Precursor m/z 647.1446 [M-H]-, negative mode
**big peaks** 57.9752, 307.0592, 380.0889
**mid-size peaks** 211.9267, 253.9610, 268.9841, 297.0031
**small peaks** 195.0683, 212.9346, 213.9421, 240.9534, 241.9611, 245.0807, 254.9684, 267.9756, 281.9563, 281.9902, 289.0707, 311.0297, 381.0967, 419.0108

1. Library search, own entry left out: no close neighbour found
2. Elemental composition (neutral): C29H34Cl2N6O3S2
3. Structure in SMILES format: O=C(Nc1nc(-c2cc(Cl)cs2)c(N2CCN(C3CCCCC3)CC2)s1)c1cnc(N2CCC(C(=O)O)CC2)c(Cl)c1
4. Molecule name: Avatrombopag
5. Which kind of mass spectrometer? Orbitrap ID-X
6. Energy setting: NCE 45%
